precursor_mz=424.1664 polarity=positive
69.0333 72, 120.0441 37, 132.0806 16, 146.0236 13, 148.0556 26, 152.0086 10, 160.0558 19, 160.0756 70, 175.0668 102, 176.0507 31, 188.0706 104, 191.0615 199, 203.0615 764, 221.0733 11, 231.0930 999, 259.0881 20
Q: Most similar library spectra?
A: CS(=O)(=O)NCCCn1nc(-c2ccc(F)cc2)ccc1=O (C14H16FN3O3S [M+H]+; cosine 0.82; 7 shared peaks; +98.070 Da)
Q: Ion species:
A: [M+H]+
Q: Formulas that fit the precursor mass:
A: C23H22FN3O4 (-0.7 ppm), C10H30ClN9O3S2 (-2.4 ppm), C24H18FN7 (-3.9 ppm); 84 CHNOPSFCl formulas within 5 ppm
Q: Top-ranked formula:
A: C23H22FN3O4
Q: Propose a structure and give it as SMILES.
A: CCOC(=O)c1ccccc1NC(=O)CCCn1nc(-c2ccc(F)cc2)ccc1=O
Q: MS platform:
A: Orbitrap ID-X
Q: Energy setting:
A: NCE 60%
